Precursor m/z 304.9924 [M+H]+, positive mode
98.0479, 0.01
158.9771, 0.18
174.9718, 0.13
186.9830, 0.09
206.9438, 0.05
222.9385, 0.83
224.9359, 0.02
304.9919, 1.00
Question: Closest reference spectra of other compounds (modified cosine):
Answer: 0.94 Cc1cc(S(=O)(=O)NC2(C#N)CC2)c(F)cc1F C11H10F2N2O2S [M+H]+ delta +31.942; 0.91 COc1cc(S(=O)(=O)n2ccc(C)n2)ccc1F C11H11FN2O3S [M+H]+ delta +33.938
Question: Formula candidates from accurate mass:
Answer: C11H10Cl2N2O2S (+3.7 ppm), C13H6FN2O2PS (-6.7 ppm), C14H6ClFN2OS (-7.3 ppm); 68 CHNOPSFCl formulas within 10 ppm
Question: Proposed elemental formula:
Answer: C11H10Cl2N2O2S
Question: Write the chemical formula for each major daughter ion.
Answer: 222.9385 C7H5Cl2O2S+, 206.9438 C7H5Cl2OS+
Question: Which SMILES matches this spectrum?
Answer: Cc1c(Cl)ccc(S(=O)(=O)n2ccnc2C)c1Cl
Question: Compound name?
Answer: 1-(2,4-dichloro-3-methylbenzenesulfonyl)-2-methyl-1H-imidazole
Question: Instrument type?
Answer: Bruker timsTOF Pro 2
Question: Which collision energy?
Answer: 20 eV
